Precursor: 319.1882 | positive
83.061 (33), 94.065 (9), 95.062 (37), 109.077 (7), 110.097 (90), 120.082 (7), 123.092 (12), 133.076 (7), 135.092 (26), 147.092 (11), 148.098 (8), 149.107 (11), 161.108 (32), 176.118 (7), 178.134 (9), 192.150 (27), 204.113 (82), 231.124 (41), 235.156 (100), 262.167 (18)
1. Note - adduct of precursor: [M+H]+
2. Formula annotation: C15H22N6O2
3. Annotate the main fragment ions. 235.156 C12H19N4O+, 204.113 C11H14N3O+, 110.097 C7H12N+, 95.062 C5H7N2+, 83.061 C4H7N2+
4. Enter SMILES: n1onc(C)c1C(=O)NCC1CCCN(C)C1c1cncn1C
5. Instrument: Bruker timsTOF Pro 2
6. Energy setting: 40 eV
7. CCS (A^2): 178.2
